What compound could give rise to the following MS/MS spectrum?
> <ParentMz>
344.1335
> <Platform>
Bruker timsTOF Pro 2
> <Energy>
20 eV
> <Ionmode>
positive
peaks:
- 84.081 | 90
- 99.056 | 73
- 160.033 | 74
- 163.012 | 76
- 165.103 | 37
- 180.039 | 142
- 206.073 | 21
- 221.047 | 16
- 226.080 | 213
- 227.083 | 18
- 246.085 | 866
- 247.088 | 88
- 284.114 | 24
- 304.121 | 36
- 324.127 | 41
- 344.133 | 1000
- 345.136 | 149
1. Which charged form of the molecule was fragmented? [M+H]+
2. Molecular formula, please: C14H16F3N5O2
3. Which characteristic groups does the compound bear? amide, pyrazole, trifluoromethyl
4. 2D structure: Cn1cc(OC2CCCC2NC(=O)c2[nH]ncc2C(F)(F)F)cn1
